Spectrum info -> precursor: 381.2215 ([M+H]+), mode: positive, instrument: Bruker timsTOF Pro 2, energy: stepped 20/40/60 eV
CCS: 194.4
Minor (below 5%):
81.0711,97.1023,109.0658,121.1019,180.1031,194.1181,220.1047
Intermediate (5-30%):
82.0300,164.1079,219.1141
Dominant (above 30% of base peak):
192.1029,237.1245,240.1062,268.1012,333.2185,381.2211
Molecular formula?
C20H32N2O3S
Structure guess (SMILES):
CSCCC(C(=O)NC1CCCCCC1)N1C(=O)C2CCCCC2C1=O
